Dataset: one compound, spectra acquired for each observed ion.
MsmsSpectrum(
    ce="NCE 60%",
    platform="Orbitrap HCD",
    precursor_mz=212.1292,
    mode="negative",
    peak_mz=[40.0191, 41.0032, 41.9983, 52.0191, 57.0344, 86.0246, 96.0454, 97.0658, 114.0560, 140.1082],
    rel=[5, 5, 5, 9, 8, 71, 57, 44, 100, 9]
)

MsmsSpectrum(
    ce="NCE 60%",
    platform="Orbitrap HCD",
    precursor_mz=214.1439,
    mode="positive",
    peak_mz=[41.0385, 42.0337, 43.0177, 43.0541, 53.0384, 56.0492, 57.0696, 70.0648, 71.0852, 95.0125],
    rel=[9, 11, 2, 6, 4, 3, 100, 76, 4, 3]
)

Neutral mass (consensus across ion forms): 213.1365 from 212.1292 as [M-H]-; 213.1366 from 214.1439 as [M+H]+
1. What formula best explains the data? C11H19NO3
2. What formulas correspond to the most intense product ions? from the [M+H]+ precursor, 70.0648 C4H8N+, 57.0696 C4H9+, 43.0541 C3H7+, 42.0337 C2H4N+, 41.0385 C3H5+
3. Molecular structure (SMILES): CC(C)(C)CC(=O)NC1(C(=O)O)CCC1
